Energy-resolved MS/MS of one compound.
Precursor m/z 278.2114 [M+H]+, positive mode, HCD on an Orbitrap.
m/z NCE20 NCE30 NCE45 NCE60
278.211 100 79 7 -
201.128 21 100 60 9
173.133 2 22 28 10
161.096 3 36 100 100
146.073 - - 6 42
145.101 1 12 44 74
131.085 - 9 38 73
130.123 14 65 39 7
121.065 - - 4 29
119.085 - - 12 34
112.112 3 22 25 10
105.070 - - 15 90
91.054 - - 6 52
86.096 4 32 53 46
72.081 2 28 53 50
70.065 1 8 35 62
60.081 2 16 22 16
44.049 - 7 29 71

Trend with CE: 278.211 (C17H28NO2+) dominant early, 161.096 (C11H13O+) dominant late.
{"formula": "C17H27NO2", "class": "Benzenoids > Indanes", "smiles": "Cc1ccc(OCC(O)C(C)NC(C)C)c2c1CCC2", "name": "Zenidolol"}
